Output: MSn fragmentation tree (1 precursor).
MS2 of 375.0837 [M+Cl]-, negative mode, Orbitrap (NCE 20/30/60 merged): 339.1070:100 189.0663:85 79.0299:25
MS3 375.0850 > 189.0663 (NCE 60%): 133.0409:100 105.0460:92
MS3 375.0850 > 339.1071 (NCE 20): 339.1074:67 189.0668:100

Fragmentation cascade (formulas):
C15H15ClF3N4O2- -(ClH)-> C15H14F3N4O2-
1. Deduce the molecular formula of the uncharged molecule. C15H15F3N4O2
2. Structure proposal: O=C(Nc1ccc(NC(=O)CC)cc1)c1cc(C(F)(F)F)nn1C
